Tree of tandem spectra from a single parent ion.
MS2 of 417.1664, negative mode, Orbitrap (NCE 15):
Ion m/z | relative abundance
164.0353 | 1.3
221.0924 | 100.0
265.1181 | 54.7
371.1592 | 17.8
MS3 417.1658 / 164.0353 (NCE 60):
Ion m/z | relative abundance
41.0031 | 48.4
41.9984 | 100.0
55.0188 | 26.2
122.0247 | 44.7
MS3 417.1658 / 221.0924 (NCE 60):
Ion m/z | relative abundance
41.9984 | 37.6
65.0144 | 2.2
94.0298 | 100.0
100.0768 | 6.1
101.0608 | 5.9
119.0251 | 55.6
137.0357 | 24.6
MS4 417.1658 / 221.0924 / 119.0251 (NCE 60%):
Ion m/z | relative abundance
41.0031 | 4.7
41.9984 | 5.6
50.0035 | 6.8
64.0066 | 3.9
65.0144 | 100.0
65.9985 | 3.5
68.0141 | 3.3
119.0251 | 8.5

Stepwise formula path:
C21H25N2O7-, minus C13H19NO4 gives C8H6NO3-
C21H25N2O7-, minus C10H12O4 gives C11H13N2O3-
Precursor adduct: [M+HCOO]-. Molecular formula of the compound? C20H24N2O5. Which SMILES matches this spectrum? CC(C)CC(=O)NCCn1cc(C(=O)O)c(=O)cc1C(O)c1ccccc1.
